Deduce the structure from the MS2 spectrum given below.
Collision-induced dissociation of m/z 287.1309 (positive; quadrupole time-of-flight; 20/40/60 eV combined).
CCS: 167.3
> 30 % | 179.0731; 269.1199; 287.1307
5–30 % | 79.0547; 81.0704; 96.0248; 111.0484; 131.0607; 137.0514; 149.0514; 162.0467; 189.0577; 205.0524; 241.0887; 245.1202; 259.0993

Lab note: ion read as [M+H]+, so M = 287.1309 - 1.0073 = 286.1236 Da.
Accurate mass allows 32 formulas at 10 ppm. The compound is C15H15FN4O (+2.2 ppm, 10 rings plus double bonds).
Consistent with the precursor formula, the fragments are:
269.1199 C15H14FN4+, loss of water (H2O)
259.0993 C13H12FN4O+, loss of ethylene (C2H4)
241.0887 C13H10FN4+, loss of C2H6O
205.0524 C9H6FN4O+, loss of C6H10
179.0731 C8H8FN4+, loss of C7H8O
162.0467 C8H5FN3+, loss of C7H11NO
96.0248 C5H3FN+, loss of C10H13N3O
81.0704 C6H9+, loss of C9H7FN4O
79.0547 C6H7+, loss of C9H9FN4O
Explained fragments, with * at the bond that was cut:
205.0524 *C(=O)Nc1ccn(-c2ncccc2F)n1
179.0731 *Nc1ccn(-c2ncccc2F)n1
162.0467 *c1ccn(-c2ncccc2F)n1
96.0248 *c1ncccc1F
Correct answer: O=C(Nc1ccn(-c2ncccc2F)n1)C1CC12CCC2 with formula C15H15FN4O
